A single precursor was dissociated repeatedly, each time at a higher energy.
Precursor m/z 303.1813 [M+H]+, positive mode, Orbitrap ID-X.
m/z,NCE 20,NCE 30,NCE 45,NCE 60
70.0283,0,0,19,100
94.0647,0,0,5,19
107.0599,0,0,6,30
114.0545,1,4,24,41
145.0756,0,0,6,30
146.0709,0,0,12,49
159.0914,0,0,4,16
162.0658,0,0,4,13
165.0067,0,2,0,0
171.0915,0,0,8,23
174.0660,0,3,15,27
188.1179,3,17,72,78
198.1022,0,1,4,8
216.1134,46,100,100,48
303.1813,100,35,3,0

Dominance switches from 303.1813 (C16H23N4O2+) to 70.0283 (C3H4NO+) across the collision energy range.
1. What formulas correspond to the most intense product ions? 216.1134 C12H14N3O+; 188.1179 C11H14N3+; 171.0915 C11H11N2+; 159.0914 C10H11N2+; 146.0709 C8H8N3+; 145.0756 C9H9N2+; 114.0545 C5H8NO2+; 107.0599 C6H7N2+
2. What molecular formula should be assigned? C16H22N4O2
3. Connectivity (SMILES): O=C(N1CCOCC1)N1CCC2CN(c3ccccn3)CC21
